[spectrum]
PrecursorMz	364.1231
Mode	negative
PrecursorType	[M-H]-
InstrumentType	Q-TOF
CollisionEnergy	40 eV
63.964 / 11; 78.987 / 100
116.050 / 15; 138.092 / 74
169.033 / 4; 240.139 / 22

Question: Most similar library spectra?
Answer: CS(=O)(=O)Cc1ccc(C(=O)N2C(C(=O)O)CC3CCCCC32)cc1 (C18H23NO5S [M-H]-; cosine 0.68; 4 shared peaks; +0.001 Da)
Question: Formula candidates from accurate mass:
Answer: C18H23NO5S (+1.9 ppm), C11H17F6N5O2 (+4.7 ppm), C10H24FN3O8S (+9.8 ppm); 88 CHNOPSFCl formulas within 10 ppm
Question: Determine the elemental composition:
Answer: C18H23NO5S
Question: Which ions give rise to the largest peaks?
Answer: 240.139 C16H18NO-, 169.033 C8H9O2S-, 138.092 C8H12NO-, 116.050 C8H6N-, 78.987 CH3O2S-, 63.964 O2S-
Question: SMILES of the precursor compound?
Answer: CS(=O)(=O)Cc1ccccc1CNC(=O)C1(C(=O)O)CC2(CCC2)C1
